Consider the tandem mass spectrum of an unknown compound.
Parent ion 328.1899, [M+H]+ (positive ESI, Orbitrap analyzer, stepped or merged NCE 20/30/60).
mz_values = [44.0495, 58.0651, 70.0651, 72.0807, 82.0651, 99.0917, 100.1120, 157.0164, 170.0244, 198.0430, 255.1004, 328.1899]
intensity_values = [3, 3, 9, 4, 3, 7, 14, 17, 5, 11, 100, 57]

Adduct [M+H]+ -> M = 328.1899 - 1.0073 = 327.1826 Da
16 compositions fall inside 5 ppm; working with C15H26ClN5O (+0.1 ppm; RDBE 5).
Fragment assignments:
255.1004 C11H16ClN4O+, loss of diethylamine (C4H11N)
198.0430 C8H9ClN3O+, loss of C7H18N2
170.0244 C7H7ClN2O+, loss of C8H20N3
157.0164 C6H6ClN2O+, loss of C9H21N3
100.1120 C6H14N+, loss of C9H13ClN4O
99.0917 C5H11N2+, loss of C10H16ClN3O
70.0651 C4H8N+, loss of C11H19ClN4O
Which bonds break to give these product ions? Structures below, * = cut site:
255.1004 *CCn1ncc(N2CCN(C)CC2)c(Cl)c1=O
157.0164 *CCn1ncc(*)c(Cl)c1=O
100.1120 *CCN(CC)CC
99.0917 *N1CCN(C)CC1
Verdict: CCN(CC)CCn1ncc(N2CCN(C)CC2)c(Cl)c1=O (formula C15H26ClN5O).
